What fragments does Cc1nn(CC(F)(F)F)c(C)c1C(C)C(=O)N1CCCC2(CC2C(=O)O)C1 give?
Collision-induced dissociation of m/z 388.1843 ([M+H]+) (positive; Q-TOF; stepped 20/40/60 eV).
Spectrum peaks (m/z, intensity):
Intense, > 30 % at m/z 205.0951, 388.1848.
Moderate, 5–30 % at m/z 138.0915, 150.0528, 370.1737.
Faint, ≤ 5 % at m/z 84.0807, 96.0808, 124.0370, 135.0917, 156.1018, 165.0807, 185.0889, 316.1636.
Collision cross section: 181.1
